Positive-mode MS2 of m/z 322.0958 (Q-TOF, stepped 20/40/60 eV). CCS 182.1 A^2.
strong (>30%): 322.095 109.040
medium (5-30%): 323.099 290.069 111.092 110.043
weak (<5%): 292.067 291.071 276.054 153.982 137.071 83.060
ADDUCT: [M+H]+
NEUTRAL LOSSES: CH4O (methanol) to 290.069
FORMULA: C15H16ClN3O3
SMILES: CCn1nc(C)cc1C(=O)Nc1cc(Cl)cc(C(=O)OC)c1
NAME: methyl 3-chloro-5-(1-ethyl-3-methyl-1H-pyrazole-5-amido)benzoate
